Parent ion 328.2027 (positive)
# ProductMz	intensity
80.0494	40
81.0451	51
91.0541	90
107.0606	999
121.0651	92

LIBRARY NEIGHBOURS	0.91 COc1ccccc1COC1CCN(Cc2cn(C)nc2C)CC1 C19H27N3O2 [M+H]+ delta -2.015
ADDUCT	[M+H]+
FORMULA	C19H25N3O2
GROUPS	methoxy, tertiary amine, benzene ring, piperidine, pyrazole
SMILES	C=Cn1cc(CN2CCC(OCc3ccccc3OC)CC2)cn1
NAME	1-[(1-ethenyl-1H-pyrazol-4-yl)methyl]-4-[(2-methoxyphenyl)methoxy]piperidine
INSTRUMENT	Bruker timsTOF Pro 2
COLLISION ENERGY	40 eV
CCS	184.2
